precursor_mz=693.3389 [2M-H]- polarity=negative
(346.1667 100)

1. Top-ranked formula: C19H25NO5
2. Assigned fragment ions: 346.1667 C19H24NO5-
3. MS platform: Bruker timsTOF Pro 2
4. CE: 20 eV
5. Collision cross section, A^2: 256.4
